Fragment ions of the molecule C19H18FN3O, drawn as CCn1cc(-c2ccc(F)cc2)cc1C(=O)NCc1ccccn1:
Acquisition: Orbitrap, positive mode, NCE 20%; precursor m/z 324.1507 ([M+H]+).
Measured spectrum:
91.054 22
110.060 2
135.055 80 C7H7N2O+
190.102 6 C12H13FN+
216.082 100 C13H11FNO+
306.139 2 C19H17FN3+
324.150 19 C19H19FN3O+
